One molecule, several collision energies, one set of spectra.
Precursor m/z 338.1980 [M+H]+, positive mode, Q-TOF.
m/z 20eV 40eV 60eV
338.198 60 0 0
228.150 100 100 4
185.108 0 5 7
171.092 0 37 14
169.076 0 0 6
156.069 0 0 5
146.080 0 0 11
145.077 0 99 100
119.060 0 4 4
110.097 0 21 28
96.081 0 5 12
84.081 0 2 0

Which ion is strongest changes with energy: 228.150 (C14H18N3+) at the low end, 145.077 (C9H9N2+) at the high end.
Fragments	228.150 C14H18N3+, 171.092 C11H11N2+, 145.077 C9H9N2+, 110.097 C7H12N+, 96.081 C6H10N+
Formula	C19H23N5O
Smiles	CC(c1nc(C2CC2)no1)N1CCCC(c2nc3ccccc3[nH]2)C1
